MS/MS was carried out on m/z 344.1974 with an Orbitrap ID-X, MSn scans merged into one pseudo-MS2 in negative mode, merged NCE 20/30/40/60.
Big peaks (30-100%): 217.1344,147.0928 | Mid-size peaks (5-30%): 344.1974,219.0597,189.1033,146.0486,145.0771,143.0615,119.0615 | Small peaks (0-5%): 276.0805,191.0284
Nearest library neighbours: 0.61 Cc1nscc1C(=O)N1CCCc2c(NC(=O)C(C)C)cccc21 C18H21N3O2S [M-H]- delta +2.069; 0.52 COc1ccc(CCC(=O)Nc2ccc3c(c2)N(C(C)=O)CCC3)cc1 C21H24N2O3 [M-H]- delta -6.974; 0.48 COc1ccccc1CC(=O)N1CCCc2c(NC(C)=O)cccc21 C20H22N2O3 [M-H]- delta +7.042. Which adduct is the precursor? [M-H]-. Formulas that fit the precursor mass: C9H25F2N9O3 (-0.5 ppm), C14H28ClN7O (+0.8 ppm), C17H29F2N3S (-1.0 ppm), C19H27N3O3 (-1.6 ppm), C19H30ClF2N (+3.5 ppm); 15 CHNOPSFCl formulas within 5 ppm. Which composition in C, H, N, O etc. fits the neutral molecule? C19H27N3O3. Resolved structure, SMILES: CC(C)C(=O)N1CCCc2ccc(NC(=O)NCC3CCCO3)cc21.
